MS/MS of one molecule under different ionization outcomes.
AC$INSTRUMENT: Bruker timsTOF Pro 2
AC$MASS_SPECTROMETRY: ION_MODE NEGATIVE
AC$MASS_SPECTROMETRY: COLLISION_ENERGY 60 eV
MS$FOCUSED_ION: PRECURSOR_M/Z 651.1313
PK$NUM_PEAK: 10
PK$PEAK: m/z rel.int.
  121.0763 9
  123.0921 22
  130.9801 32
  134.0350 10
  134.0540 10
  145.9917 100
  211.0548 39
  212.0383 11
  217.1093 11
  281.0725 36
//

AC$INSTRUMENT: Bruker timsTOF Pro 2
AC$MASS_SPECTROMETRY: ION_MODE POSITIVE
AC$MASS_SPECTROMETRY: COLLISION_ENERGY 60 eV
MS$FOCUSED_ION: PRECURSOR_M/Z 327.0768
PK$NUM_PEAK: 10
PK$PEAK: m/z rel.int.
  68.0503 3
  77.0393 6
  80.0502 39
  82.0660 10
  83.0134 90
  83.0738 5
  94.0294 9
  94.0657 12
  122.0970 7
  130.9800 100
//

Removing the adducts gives 326.0693 from 651.1313 as [2M-H]-; 326.0695 from 327.0768 as [M+H]+.
{"formula": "C12H14N4O5S", "fragments": "from the [M+H]+ precursor, 130.9800 C4H3O3S+; 83.0738 C5H9N+; 82.0660 C5H8N+; 80.0502 C5H6N+; 68.0503 C4H6N+", "name": "1-[1-(furan-2-sulfonyl)piperidin-3-yl]-1H-1,2,3-triazole-4-carboxylic acid", "smiles": "O=C(O)c1cn(C2CCCN(S(=O)(=O)c3ccco3)C2)nn1"}
